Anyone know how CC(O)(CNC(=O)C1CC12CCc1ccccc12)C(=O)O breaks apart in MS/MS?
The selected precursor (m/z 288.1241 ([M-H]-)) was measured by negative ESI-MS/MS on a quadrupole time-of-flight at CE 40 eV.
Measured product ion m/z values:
S [>30%]: 186.092
M [5-30%]: 100.039, 114.055, 115.055, 130.066, 143.087
W [<5%]: 72.045, 118.050
